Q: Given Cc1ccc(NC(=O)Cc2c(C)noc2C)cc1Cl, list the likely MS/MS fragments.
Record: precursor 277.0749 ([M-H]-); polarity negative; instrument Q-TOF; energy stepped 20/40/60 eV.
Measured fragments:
+++, 30-100%: 110.0610 277.0754. ++, 5-30%: 69.0344 92.0506 108.0458 140.0271 236.0484. +, 0-5%: 83.0500 94.0296 136.0400 208.0522.
CCS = 167.3
